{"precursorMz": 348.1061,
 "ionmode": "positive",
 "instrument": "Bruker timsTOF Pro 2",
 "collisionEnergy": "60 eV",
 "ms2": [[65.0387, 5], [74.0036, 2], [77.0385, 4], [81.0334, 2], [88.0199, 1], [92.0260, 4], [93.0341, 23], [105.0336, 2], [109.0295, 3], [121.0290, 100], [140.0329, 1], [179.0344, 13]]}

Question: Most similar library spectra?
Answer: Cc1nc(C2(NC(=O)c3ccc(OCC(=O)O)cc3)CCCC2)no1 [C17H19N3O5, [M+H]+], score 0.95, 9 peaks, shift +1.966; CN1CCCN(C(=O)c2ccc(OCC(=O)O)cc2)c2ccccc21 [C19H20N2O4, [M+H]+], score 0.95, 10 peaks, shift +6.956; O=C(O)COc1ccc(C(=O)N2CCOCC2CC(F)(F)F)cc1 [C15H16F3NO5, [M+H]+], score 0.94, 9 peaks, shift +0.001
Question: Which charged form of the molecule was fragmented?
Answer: [M+H]+
Question: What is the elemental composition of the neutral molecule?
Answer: C15H16F3NO5
Question: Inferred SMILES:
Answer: CC1CN(C(=O)c2ccc(OCC(=O)O)cc2)CC(C(F)(F)F)O1
